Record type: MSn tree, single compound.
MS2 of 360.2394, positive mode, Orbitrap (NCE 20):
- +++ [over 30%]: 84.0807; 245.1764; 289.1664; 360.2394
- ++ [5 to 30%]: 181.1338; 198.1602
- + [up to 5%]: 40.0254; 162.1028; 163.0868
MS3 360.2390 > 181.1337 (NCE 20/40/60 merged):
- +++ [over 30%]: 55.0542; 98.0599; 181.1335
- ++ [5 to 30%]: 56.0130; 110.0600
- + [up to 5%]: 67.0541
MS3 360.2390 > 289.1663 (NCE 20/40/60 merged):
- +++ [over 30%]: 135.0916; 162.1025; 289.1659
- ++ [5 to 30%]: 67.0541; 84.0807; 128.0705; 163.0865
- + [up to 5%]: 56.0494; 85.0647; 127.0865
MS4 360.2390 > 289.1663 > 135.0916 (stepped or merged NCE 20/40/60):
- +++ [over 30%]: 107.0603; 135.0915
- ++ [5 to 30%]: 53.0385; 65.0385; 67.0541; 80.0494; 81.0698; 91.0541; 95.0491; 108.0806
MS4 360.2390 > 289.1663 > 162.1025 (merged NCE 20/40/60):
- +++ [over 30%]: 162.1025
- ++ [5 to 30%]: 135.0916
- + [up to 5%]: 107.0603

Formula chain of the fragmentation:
C19H30N5O2+ -(C9H13N3O)-> C10H17N2O+
C19H30N5O2+ -(C4H9N)-> C15H21N4O2+ -(C7H10N2O2)-> C8H11N2+
C19H30N5O2+ -(C4H9N)-> C15H21N4O2+ -(C6H9NO2)-> C9H12N3+
Adduct	[M+H]+
Formula	C19H29N5O2
Smiles	O=C(Cc1n[nH]c2c1CCCC2)NC1CCCN(C(=O)N2CCCC2)C1
